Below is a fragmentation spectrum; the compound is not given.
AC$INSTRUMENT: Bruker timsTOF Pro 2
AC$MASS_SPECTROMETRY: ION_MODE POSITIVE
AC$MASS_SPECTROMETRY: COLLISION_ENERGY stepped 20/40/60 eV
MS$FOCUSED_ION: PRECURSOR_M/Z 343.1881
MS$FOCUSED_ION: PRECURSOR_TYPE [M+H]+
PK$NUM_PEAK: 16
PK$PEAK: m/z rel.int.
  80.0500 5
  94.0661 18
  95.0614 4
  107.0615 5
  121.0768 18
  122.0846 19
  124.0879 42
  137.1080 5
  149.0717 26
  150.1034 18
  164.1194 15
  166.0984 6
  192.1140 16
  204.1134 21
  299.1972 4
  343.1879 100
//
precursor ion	C17H23N6O2+
fragments	204.1134 C11H14N3O+, 149.0717 C8H9N2O+, 124.0879 C6H10N3+, 122.0846 C7H10N2+, 121.0768 C7H9N2+
formula	C17H22N6O2
groups	amide, lactam, aniline nitrogen, pyridine, pyrazole
smiles	C(=O)(NC1CCN(c2cc(C)nn2C)C1=O)c1ccnc(N(C)C)c1
name	N-[1-(1,3-dimethyl-1H-pyrazol-5-yl)-2-oxopyrrolidin-3-yl]-2-(dimethylamino)pyridine-4-carboxamide
